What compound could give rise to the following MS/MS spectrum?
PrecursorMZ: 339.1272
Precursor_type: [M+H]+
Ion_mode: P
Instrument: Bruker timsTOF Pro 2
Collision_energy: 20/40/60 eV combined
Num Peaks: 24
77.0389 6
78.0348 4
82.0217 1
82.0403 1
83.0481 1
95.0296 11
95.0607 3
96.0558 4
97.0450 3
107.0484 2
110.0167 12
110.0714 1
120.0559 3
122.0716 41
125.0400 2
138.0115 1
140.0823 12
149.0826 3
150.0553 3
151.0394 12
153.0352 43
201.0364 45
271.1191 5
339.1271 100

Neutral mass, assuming [M+H]+: 339.1272 - 1.0073 = 338.1199 Da.
We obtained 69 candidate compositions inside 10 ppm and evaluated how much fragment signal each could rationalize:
C12H17F3N4O4 -0.8 ppm, 100%
C16H20FN2O3P +1.1 ppm, 100%
C13H21F2N2O4P -2.3 ppm, 100%
C15H16F2N4O3 +2.6 ppm, 100%
Both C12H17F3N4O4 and C15H16F2N4O3 rationalize the MS/MS pattern to the same extent, and the correct formula is C15H16F2N4O3 (+2.6 ppm, RDBE 9).
Assigned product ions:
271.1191 C14H15N4O2+, loss of CH2F2O
201.0364 C9H7F2O3+, loss of C6H10N4
151.0394 C8H7O3+, loss of C7H10F2N4
149.0826 C7H9N4+, loss of C8H8F2O3
122.0716 C6H8N3+, loss of C9H9F2NO3
96.0558 C4H6N3+, loss of C11H11F2NO3
77.0389 C6H5+, loss of C9H12F2N4O3; phenyl
Fragments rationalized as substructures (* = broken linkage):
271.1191 *c1cc(OC)ccc1C(=O)NC1CCc2ncnn2C1
201.0364 *C(=O)c1ccc(OC)cc1OC(F)F
151.0394 *Oc1cc(OC)ccc1C(*)=O
122.0716 *C1CCc2ncnn2C1
It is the C15H16F2N4O3 compound drawn as COc1ccc(C(=O)NC2CCc3ncnn3C2)c(OC(F)F)c1.
